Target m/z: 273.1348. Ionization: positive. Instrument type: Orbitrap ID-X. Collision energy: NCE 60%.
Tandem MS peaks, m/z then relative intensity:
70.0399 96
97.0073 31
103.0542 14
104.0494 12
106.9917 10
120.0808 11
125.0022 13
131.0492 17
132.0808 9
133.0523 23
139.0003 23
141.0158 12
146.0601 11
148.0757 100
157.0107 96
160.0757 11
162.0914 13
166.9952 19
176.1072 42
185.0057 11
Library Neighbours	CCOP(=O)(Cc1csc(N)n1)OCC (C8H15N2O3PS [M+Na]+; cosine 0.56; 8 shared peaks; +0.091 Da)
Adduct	[M+H]+
Neutral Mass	272.1273
Formula	C14H16N4O2
Name	1-(8-hydroxy-1,2,3,4-tetrahydroquinolin-1-yl)-2-(1H-1,2,4-triazol-1-yl)propan-1-one
Smiles	CC(C(=O)N1CCCc2cccc(O)c21)n1cncn1
